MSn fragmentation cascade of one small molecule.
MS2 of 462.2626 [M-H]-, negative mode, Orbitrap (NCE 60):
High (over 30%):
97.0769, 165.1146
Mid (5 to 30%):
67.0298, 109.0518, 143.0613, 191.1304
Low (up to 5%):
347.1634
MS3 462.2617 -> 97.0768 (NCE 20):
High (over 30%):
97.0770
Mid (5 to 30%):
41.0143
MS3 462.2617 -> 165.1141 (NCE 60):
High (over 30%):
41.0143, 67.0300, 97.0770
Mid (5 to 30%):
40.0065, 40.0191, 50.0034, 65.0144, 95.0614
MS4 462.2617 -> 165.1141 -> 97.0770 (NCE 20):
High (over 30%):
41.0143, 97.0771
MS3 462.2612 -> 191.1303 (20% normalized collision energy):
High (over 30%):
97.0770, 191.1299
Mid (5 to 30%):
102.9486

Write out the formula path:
C25H32N7O2- -(C17H19N3O2)-> C8H13N4-
C25H32N7O2- -(C15H17N3O2)-> C10H15N4-
Formula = C25H33N7O2
Smiles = CCCCNc1ncc(C(=O)NCc2ccc(-n3ccnc3)cc2)c(NC2CCC(O)CC2)n1
